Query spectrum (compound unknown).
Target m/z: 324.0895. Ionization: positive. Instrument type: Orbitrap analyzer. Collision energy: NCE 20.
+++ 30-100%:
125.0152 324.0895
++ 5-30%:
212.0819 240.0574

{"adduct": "[M+H]+", "formula": "C18H14ClN3O", "smiles": "c1(-c2nnc(C)o2)cc2ccccc2n1Cc1ccccc1Cl"}
